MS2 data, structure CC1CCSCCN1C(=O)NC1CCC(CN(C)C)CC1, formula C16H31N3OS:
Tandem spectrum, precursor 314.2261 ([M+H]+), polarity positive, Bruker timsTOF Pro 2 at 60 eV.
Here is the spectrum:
**Mid-size peaks, 5–30 %** 67.054 [C5H7+], 81.070 [C6H9+], 85.010 [C4H5S+], 90.038 [C3H8NS+], 93.070 [C7H9+], 116.017 [C4H6NOS+]
**Big peaks, > 30 %** 76.022 [C2H6NS+], 87.026 [C4H7S+], 95.086 [C7H11+], 104.017 [C3H6NOS+], 115.058 [C6H11S+], 132.084 [C6H14NS+]
